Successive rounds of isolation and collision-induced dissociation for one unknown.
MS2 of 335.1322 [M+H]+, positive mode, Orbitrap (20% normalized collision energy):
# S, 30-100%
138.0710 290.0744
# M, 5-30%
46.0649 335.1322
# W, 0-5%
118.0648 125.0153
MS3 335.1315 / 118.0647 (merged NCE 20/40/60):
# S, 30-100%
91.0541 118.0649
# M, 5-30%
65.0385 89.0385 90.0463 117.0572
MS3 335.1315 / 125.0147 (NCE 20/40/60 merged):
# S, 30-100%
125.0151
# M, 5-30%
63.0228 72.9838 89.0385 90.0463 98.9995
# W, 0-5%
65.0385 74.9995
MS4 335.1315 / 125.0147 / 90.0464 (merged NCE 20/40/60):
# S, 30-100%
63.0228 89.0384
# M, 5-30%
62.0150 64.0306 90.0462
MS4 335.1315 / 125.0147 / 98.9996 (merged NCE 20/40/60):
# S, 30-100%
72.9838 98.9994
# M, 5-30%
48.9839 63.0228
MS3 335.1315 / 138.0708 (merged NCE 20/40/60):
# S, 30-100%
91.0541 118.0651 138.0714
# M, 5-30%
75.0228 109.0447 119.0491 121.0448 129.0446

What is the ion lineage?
C18H21ClFN2O+, minus C10H13ClFNO gives C8H8N+
C18H21ClFN2O+, minus C10H12ClNO gives C8H9FN+
Question: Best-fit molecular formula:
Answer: C18H20ClFN2O
Question: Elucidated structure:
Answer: CN(C)C(CNC(=O)Cc1ccc(Cl)cc1)c1ccc(F)cc1
